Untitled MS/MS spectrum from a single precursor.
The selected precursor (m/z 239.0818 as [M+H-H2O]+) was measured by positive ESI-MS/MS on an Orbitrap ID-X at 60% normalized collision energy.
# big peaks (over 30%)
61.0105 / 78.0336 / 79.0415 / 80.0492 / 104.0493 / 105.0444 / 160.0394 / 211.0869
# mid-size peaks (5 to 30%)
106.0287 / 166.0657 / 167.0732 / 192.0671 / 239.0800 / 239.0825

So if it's [M+H-H2O]+, the molecule itself is 239.0818 + 17.0033 = 256.0851 Da.
11 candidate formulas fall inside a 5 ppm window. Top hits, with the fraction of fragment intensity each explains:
C6H14ClFN6O2 0.0 ppm, 64%
C14H12N2O3 +1.2 ppm, 91%
C7H12N8OS -1.5 ppm, 71%
C11H13FN2O4 -3.3 ppm, 86%
C9H13ClN6O +4.5 ppm, 52%
Final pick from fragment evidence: C14H12N2O3, at +1.2 ppm, RDBE 10.
Working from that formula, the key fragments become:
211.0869 C13H11N2O+, loss of carbon monoxide (CO)
160.0394 C9H6NO2+, loss of C5H5N
106.0287 C6H4NO+, loss of C8H7NO
105.0444 C6H5N2+, loss of C8H6O2
104.0493 C7H6N+, loss of C7H5NO2
80.0492 C5H6N+, loss of C9H5NO2
79.0415 C5H5N+, loss of C9H6NO2
78.0336 C5H4N+, loss of C9H7NO2
Putative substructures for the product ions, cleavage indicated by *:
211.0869 *c1cccc(C)c1NC(=O)c1ccncc1
160.0394 *C(=O)Nc1c(C)cccc1C(*)=O
106.0287 *C(=O)c1ccncc1
104.0493 *Nc1c(*)cccc1C
Note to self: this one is Cc1cccc(C(=O)O)c1NC(=O)c1ccncc1, C14H12N2O3.
